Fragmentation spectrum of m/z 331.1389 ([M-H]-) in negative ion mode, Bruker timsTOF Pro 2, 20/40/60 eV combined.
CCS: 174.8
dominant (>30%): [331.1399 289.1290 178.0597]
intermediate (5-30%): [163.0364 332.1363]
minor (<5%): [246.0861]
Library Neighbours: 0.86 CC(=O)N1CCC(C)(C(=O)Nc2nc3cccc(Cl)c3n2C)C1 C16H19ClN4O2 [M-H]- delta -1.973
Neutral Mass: 332.1460
Formula: C14H19F3N4O2
Neutral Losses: C2H2O (ketene) to 289.1290
Groups: amide; pyrrolidine; pyrazole; trifluoromethyl
Smiles: CC(=O)N1CCC(C)(C(=O)Nc2c(C)c(C(F)(F)F)nn2C)C1
Name: 1-acetyl-N-[1,4-dimethyl-3-(trifluoromethyl)-1H-pyrazol-5-yl]-3-methylpyrrolidine-3-carboxamide
